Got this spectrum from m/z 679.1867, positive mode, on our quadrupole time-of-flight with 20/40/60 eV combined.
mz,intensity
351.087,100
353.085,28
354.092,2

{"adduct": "[2M+Na]+", "formula": "C18H17ClN2O2"}
